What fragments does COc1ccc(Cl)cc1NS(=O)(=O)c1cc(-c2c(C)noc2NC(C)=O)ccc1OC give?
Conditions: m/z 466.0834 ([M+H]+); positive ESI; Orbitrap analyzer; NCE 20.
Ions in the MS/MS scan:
strong (> 30 %): 157.029	186.055 [C11H8NO2+]	203.082 [C11H11N2O2+]	268.028	407.046 [C18H16ClN2O5S+]. medium (5–30 %): 132.081	158.060 [C10H8NO+]	160.076 [C10H10NO+].
